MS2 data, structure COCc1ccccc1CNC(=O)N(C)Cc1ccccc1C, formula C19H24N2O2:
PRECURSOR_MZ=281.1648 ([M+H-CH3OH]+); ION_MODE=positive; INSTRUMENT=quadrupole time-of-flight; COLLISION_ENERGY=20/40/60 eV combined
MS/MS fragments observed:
(77.039 124) (C6H5+)
(79.054 99) (C6H7+)
(103.055 75) (C8H7+)
(105.070 999) (C8H9+)
(118.066 82) (C8H8N+)
(224.144 42)
(281.165 107) (C18H21N2O+)
Collision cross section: 163.1
